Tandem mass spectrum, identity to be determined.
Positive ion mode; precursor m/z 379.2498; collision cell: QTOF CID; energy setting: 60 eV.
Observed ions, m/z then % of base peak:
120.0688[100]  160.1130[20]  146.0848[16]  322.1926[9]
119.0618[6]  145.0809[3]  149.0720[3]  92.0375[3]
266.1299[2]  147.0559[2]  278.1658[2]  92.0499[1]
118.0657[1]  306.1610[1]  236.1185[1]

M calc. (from [M+H]+): 379.2498 - 1.0073 = 378.2425 Da
Exam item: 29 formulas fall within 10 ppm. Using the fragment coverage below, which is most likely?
C23H30N4O +1.5 ppm, 94%
C20H31FN4O2 -1.5 ppm, 89%
C21H35N2O2P -2.9 ppm, 86%
C16H27FN10 +5.6 ppm, 91%
C20H34N4OS -7.4 ppm, 87%
With C23H30N4O, the peak at m/z 149.0720 becomes C8H9N2O+; with C16H27FN10 it stays unassigned.
Selected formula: C23H30N4O (error +1.5 ppm, RDBE 11).
What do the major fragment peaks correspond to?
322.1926 C20H24N3O+, loss of C3H7N
160.1130 C11H14N+, loss of C12H17N3O
149.0720 C8H9N2O+, loss of C15H22N2
146.0848 C9H10N2+, loss of C14H21N2O
120.0688 C7H8N2+, loss of C16H23N2O
119.0618 C7H7N2+, loss of C16H24N2O
Output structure CN1CCN(c2cc(C(=O)N3CCc4cc(C(C)(C)C)ccc43)ccn2)CC1, formula C23H30N4O.
